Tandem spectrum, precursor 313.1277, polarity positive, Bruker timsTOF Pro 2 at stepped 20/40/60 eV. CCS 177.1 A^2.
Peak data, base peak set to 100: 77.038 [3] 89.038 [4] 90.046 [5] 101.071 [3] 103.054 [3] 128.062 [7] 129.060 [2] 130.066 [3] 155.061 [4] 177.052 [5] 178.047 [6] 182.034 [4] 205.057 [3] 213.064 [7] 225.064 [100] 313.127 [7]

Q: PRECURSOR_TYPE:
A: [M+H]+
Q: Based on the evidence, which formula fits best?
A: C14H15F3N4O
Q: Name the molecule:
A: 3-ethyl-1-({4-[3-(trifluoromethyl)-1H-pyrazol-1-yl]phenyl}methyl)urea
Q: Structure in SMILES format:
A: CCNC(=O)NCc1ccc(-n2ccc(C(F)(F)F)n2)cc1
